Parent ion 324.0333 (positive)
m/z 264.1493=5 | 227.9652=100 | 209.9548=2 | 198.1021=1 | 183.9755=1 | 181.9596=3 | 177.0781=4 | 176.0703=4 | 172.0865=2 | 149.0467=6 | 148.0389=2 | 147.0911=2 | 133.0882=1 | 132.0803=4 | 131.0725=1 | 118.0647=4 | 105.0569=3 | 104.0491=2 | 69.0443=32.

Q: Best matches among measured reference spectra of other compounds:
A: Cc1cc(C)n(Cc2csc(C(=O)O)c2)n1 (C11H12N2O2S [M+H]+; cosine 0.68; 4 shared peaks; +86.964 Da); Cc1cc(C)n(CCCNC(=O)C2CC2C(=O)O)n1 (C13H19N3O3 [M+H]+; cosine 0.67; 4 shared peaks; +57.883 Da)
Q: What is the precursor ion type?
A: [M+H]+
Q: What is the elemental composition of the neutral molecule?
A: C13H14BrN3O2
Q: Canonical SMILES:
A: O=C(O)c1cc(Br)cc(NCCCn2ccnc2)c1
Q: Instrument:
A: Orbitrap ID-X
Q: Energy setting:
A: NCE 60%
